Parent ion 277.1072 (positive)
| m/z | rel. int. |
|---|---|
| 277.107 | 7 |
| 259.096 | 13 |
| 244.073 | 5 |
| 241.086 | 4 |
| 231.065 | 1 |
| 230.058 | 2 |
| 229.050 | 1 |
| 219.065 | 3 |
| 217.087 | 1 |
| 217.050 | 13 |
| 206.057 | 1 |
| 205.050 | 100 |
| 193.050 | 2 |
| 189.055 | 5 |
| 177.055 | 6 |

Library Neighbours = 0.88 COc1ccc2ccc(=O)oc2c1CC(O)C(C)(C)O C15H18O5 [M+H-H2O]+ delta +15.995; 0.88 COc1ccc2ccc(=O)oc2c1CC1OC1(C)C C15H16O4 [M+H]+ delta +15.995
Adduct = [M+H]+
Formula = C15H16O5
Fragments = 259.096 C15H15O4+; 244.073 C14H12O4+; 217.050 C12H9O4+; 205.050 C11H9O4+; 177.055 C10H9O3+
Neutral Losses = H2O (water) to 259.096
Class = Benzopyrans / 1-benzopyrans
Np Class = Polyketides > Chromanes > Chromones
Smiles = Cc1cc(=O)c2c(O)c3c(cc2o1)OC(C(C)(C)O)C3
Name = Visammiol
Instrument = Orbitrap ID-X
Collision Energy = NCE 45
